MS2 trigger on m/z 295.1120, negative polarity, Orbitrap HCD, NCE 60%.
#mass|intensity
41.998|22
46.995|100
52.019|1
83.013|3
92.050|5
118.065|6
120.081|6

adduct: [M-H]-
candidate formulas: C14H20N2O3S (-0.6 ppm), C13H22ClFO4 (+0.7 ppm), C12H22FO5P (+1.3 ppm), C14H17F5O (-2.3 ppm); 15 CHNOPSFCl formulas within 5 ppm
formula: C14H20N2O3S
precursor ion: C14H19N2O3S-
diagnostic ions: 41.998 = cyanate
groups: carboxylic acid, urea, thioether, benzene ring
smiles: CCN(C(=O)NC(CCSC)C(=O)O)c1ccccc1
